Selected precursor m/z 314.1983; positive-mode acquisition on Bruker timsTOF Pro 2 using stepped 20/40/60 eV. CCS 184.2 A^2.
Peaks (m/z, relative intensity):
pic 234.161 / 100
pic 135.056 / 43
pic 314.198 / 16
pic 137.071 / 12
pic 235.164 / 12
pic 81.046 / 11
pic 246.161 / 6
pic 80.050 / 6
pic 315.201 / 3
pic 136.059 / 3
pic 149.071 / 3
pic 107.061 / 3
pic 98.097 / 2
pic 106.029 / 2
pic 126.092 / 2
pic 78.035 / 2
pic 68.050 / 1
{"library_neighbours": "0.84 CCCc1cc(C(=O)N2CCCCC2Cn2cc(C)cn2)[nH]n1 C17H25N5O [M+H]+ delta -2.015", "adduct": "[M+H]+", "candidate_formulas": "C17H23N5O (+2.4 ppm), C17H31NS2 (+3.9 ppm), C12H23F4N5 (+6.6 ppm), C13H29ClFN3O2 (-7.1 ppm), C14H29F2NO2S (+7.4 ppm); 16 CHNOPSFCl formulas within 10 ppm", "formula": "C17H23N5O", "groups": "amide; pyridine; piperidine; imidazole", "smiles": "c1cc(N(C)Cc2ncc[nH]2)ncc1C(=O)N1CCC(C)CC1", "name": "N-[(1H-imidazol-2-yl)methyl]-N-methyl-5-(4-methylpiperidine-1-carbonyl)pyridin-2-amine"}
